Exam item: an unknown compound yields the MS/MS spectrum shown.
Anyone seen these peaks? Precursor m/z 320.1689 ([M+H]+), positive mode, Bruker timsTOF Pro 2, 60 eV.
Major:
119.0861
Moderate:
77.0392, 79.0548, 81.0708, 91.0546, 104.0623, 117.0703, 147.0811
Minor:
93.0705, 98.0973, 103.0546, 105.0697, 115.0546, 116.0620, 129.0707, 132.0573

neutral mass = 319.1606
precursor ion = C18H26NO2S+
fragments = 147.0811 C10H11O+; 119.0861 C9H11+; 91.0546 C7H7+; 81.0708 C6H9+; 79.0548 C6H7+
diagnostic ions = 91.0546 = benzyl/tropylium; 77.0392 = phenyl
formula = C18H25NO2S
rdbe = 7
groups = amide; thioether; benzene ring
smiles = CSC1CCCC(NC(=O)C2Cc3cc(C)c(C)cc3O2)C1
name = 5,6-dimethyl-N-[3-(methylsulfanyl)cyclohexyl]-2,3-dihydro-1-benzofuran-2-carboxamide
